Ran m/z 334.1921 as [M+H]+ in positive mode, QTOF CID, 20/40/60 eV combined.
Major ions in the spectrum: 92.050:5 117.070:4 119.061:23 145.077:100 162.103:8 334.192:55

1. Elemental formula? C21H23N3O
2. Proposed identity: N-({7-methylimidazo[1,2-a]pyridin-2-yl}methyl)-2-(5,6,7,8-tetrahydronaphthalen-2-yl)acetamide
3. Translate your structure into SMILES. Cc1ccn2cc(CNC(=O)Cc3ccc4c(c3)CCCC4)nc2c1
